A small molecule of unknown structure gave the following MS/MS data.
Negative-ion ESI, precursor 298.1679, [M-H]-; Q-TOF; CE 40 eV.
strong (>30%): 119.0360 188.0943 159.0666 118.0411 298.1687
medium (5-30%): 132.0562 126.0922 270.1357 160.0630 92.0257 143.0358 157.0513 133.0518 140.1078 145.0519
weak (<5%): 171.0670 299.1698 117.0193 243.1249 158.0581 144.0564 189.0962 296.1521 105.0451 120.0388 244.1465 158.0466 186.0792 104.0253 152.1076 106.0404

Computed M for [M-H]-: 298.1679 + 1.0073 = 299.1752
We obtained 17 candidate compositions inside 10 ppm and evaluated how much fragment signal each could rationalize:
C16H21N5O +1.9 ppm, 98%
C13H22FN5O2 -1.9 ppm, 57%
C14H26N3O2P -3.6 ppm, 53%
C15H25NO5 +6.4 ppm, 92%
C13H25N5OS -9.4 ppm, 52%
Second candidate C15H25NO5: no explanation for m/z 244.1465. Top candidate C16H21N5O: C14H18N3O-.
Most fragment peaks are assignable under C16H21N5O, so it is kept (+1.9 ppm, RDBE 9).
MS2 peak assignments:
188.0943 C9H10N5-, loss of C7H10O
159.0666 C8H7N4-, loss of C8H13NO
132.0562 C7H6N3-, loss of C9H14N2O
119.0360 C5H3N4-, loss of C11H17NO
118.0411 C6H4N3-, loss of C10H16N2O
Cleavage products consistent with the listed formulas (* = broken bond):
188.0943 *N1CCC(Nc2cnc(C#N)cn2)C1
119.0360 *Nc1cnc(C#N)cn1
In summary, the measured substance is N#Cc1cnc(NC2CCN(C(=O)C3CCCCC3)C2)cn1, of composition C16H21N5O.
